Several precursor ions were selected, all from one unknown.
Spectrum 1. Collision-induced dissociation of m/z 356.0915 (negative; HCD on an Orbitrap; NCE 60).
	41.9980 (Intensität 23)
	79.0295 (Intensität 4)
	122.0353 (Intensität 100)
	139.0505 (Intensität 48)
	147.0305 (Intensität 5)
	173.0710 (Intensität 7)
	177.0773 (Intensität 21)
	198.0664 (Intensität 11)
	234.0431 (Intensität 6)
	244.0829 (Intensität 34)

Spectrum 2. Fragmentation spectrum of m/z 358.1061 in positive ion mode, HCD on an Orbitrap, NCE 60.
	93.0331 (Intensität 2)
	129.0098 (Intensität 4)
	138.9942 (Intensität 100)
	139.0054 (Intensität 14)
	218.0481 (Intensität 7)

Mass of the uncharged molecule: 357.0988 from 356.0915 as [M-H]-; 357.0988 from 358.1061 as [M+H]+.
1. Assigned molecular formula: C17H16ClN5O2
2. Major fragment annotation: from the [M-H]- precursor, 244.0829 C11H10N5O2-, 234.0431 C11H9ClN3O-, 198.0664 C11H8N3O-, 41.9980 CNO-
3. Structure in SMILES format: Cc1cc(NC(=O)c2ccccc2Cl)n(-c2nc(=O)c(C)c(C)[nH]2)n1
